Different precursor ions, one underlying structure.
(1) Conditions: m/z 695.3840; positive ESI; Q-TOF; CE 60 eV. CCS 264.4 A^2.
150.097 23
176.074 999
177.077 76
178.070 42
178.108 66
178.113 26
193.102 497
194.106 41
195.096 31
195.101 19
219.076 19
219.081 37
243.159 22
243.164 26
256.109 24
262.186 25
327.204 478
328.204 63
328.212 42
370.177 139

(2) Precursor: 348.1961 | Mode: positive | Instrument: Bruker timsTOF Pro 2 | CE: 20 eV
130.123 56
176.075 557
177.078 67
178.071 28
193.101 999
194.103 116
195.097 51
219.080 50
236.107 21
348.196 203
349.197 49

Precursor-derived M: 347.1884 from 695.3840 as [2M+H]+, 347.1888 from 348.1961 as [M+H]+.
Formula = C15H29N3O4S
Fragments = from the [M+H]+ precursor, 219.080 C8H15N2O3S+, 176.075 C7H14NO2S+, 130.123 C7H16NO+
Smiles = C1(CO)CCC(NC(=O)NCC2CCN(S(C)(=O)=O)CC2)CC1
